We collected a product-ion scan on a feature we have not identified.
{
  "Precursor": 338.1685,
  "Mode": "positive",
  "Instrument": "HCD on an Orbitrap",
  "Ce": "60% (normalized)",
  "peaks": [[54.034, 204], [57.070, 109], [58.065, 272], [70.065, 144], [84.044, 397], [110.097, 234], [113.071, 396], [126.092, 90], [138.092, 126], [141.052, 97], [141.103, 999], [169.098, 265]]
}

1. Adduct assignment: [M+H]+
2. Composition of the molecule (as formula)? C17H21F2N3O2
3. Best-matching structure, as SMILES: CC1(C)NC(=O)N(CCCN2CCCc3cc(F)cc(F)c32)C1=O
